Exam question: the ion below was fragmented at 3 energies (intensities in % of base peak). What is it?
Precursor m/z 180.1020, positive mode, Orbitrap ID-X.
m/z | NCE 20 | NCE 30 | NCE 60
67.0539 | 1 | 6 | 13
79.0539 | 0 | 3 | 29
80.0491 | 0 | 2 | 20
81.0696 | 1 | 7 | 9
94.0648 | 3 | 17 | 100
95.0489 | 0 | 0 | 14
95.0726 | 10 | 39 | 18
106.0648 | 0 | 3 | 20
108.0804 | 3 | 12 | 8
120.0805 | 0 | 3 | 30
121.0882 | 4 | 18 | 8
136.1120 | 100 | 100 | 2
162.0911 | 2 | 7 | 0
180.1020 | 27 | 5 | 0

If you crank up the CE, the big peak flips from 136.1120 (C9H14N+) to 94.0648 (C6H8N+).
Question: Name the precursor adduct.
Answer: [M+H]+
Question: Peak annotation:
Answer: 136.1120 C9H14N+, 121.0882 C8H11N+, 120.0805 C8H10N+, 108.0804 C7H10N+, 106.0648 C7H8N+, 95.0726 C6H9N+, 94.0648 C6H8N+, 80.0491 C5H6N+
Question: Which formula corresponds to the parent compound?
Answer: C10H13NO2
Question: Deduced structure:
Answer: Cc1cc(C(=O)O)c(C)n1C1CC1
Question: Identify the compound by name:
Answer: 1-cyclopropyl-2,5-dimethyl-1H-pyrrole-3-carboxylic acid
